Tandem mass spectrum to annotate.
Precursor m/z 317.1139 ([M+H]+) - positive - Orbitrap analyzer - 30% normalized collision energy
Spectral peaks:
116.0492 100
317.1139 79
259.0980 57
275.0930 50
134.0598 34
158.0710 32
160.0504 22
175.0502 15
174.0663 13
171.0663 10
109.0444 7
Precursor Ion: C17H13N6O+
Formula: C17H12N6O
Rdbe: 15
Smiles: c1(C#N)ccccc1Cn1c(-c2nonc2N)nc2ccccc21
Name: 2-[2-(4-Amino-furazan-3-yl)-benzoimidazol-1-ylmethyl]-benzonitrile
